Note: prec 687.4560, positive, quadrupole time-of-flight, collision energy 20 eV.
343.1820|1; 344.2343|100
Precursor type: [2M+H]+. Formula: C20H29N3O2. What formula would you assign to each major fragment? 344.2343 C20H30N3O2+.
